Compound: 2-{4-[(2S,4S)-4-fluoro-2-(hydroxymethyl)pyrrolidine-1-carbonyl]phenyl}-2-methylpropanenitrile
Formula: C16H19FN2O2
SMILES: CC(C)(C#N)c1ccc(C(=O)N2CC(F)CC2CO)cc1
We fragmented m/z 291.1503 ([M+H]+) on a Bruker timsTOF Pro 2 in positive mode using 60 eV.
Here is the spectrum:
1) 115.0550 1.00 = C6H8FO+
2) 143.0738 0.55
3) 129.0581 0.53 = C6H8FNO+
4) 91.0552 0.52 = C4H8FO+
5) 128.0512 0.38 = C6H7FNO+
6) 157.0529 0.30
7) 117.0705 0.26
8) 172.0783 0.24
CCS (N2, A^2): 175.7
